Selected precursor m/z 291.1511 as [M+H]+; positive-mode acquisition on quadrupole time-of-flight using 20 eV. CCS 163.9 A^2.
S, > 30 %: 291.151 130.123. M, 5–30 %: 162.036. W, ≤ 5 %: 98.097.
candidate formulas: C18H23ClO (+0.3 ppm), C8H21ClF2N6O (+1.7 ppm), C16H19FN2O2 (+2.6 ppm), C14H24FO3P (-3.1 ppm), C10H21F3N2O4 (-5.2 ppm); 20 CHNOPSFCl formulas within 10 ppm
formula: C16H19FN2O2
precursor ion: C16H20FN2O2+
fragments: 162.036 C9H5FNO+, 130.123 C7H16NO+
smiles: COCC1(C)CCN(C(=O)c2c[nH]c3cccc(F)c23)C1
name: 4-fluoro-3-[3-(methoxymethyl)-3-methylpyrrolidine-1-carbonyl]-1H-indole
